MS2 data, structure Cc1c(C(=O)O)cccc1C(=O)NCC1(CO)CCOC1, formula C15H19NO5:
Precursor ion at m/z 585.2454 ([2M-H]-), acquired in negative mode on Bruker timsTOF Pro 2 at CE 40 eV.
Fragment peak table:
99.0448:63 134.0579:35 134.0631:42 246.1110:30 248.1291:456 292.1185:999
CCS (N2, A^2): 233.6
